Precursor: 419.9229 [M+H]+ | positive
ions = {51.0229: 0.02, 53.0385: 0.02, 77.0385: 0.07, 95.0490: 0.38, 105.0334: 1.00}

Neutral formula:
C17H11Br2NO2
Precursor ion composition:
C17H12Br2NO2+
What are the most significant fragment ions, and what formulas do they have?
105.0334 C7H5O+, 95.0490 C6H7O+, 77.0385 C6H5+
Notable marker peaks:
105.0334 = benzoyl, 77.0385 = phenyl
Name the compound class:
Quinolines and derivatives / Haloquinolines
Identity:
Broxaldine
Translate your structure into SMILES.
Cc1ccc2c(Br)cc(Br)c(OC(=O)c3ccccc3)c2n1
MS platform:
Orbitrap ID-X
Which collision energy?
NCE 60%
